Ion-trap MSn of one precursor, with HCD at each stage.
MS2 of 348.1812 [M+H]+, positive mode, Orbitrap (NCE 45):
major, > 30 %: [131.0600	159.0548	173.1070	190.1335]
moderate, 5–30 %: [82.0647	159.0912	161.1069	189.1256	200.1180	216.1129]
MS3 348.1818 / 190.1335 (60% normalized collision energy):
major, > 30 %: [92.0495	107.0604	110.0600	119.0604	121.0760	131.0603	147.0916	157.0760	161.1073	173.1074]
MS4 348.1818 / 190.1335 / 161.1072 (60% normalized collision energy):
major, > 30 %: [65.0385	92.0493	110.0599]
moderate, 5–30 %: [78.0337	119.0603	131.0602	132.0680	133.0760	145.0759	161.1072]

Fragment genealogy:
C20H22N5O+, minus C9H6N2O gives C11H16N3+, minus CH3N gives C10H13N2+
Question: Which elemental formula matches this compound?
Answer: C20H21N5O
Question: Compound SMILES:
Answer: N12CCCC1CN(C(=O)Cc1[nH]nc3ccccc13)Cc1ncccc12
